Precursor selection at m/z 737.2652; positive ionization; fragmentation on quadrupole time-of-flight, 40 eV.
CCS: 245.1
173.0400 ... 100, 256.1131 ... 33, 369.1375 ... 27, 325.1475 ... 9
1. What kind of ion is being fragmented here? [2M+H]+
2. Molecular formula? C19H17FN4O3
3. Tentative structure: O=C(O)c1cn(C2CCCN(C(=O)c3ccc(F)c4ccccc34)C2)nn1
4. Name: 1-[1-(4-fluoronaphthalene-1-carbonyl)piperidin-3-yl]-1H-1,2,3-triazole-4-carboxylic acid
